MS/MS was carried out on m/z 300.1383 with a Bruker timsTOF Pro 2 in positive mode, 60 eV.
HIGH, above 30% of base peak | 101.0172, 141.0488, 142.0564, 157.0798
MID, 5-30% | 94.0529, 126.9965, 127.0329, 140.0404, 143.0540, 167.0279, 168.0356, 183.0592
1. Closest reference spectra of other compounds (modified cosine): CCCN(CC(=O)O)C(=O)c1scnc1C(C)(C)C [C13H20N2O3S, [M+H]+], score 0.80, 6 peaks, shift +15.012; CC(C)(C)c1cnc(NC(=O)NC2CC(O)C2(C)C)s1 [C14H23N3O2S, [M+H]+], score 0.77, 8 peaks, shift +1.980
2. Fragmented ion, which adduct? [M+H]+
3. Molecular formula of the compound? C13H21N3O3S
4. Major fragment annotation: 157.0798 C7H13N2S+, 142.0564 C6H10N2S+, 141.0488 C6H9N2S+
5. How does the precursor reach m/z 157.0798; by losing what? C6H9NO3
6. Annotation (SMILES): COC1COCC1NC(=O)Nc1ncc(C(C)(C)C)s1
